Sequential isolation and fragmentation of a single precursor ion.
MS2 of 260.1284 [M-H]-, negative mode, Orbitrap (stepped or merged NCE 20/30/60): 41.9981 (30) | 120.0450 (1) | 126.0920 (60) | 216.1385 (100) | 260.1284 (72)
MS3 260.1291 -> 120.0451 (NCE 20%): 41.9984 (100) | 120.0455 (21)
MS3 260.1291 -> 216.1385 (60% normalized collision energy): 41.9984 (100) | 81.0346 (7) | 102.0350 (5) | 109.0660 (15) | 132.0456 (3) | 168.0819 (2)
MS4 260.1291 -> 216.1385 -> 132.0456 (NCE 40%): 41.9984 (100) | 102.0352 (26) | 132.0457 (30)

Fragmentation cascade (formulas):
C15H18NO3- -(C8H12O2)-> C7H6NO-
C15H18NO3- -(CO2)-> C14H18NO- -(C6H12)-> C8H6NO-
Neutral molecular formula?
C15H19NO3
Connectivity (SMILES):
C(=O)(CCC1CCC1)NCc1ccc(C(=O)O)cc1
